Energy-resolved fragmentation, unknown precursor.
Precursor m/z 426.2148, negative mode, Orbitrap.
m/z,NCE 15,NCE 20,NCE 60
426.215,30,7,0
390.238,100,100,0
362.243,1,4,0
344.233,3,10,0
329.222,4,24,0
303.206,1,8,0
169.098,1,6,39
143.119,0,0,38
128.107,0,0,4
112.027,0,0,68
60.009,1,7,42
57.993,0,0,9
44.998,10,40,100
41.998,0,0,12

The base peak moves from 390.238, C21H32N3O4-, at the lowest energy to 44.998, CHO2-, at the highest.
Question: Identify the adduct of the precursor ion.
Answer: [M+Cl]-
Question: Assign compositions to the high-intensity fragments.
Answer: 390.238 C21H32N3O4-, 329.222 C20H29N2O2-, 169.098 C8H13N2O2-, 143.119 C7H15N2O-, 60.009 CH2NO2-, 44.998 CHO2-, 41.998 CNO-
Question: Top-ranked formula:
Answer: C21H33N3O4
Question: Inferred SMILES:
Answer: CC(C)(C)C(NC(=O)C(CCCc1ccccc1)C(C)N(O)C=O)C(=O)NC
